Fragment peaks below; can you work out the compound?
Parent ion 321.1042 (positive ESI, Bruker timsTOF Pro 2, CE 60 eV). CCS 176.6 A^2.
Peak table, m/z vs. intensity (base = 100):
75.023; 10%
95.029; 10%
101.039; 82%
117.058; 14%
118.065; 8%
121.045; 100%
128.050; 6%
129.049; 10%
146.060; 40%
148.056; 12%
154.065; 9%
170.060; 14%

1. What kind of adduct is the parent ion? [M+H]+
2. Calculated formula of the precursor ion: C19H14FN2O2+
3. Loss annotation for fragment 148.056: C10H7NO2
4. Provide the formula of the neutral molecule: C19H13FN2O2
5. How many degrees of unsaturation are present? 14
6. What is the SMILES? Fc1cccc(-c2nc(COc3ccc4ncccc4c3)co2)c1
7. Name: 6-{[2-(3-fluorophenyl)-1,3-oxazol-4-yl]methoxy}quinoline
